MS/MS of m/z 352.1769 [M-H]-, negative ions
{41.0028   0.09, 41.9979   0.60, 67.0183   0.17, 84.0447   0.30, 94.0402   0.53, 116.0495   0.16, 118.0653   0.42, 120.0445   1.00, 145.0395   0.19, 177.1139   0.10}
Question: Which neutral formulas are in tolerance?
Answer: C11H27N7O4S (-1.0 ppm), C15H28FNO7 (-2.3 ppm), C11H24F5N5O2 (-2.4 ppm), C19H23N5O2 (-2.8 ppm), C11H25ClFN9O (-3.6 ppm); 18 CHNOPSFCl formulas within 5 ppm
Question: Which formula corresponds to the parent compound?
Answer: C19H23N5O2
Question: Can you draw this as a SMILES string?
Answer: O=C(NC1CCCN(c2cccnn2)C1)C1CCOC1c1cccnc1
Question: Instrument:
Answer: Orbitrap ID-X
Question: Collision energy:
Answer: NCE 60%
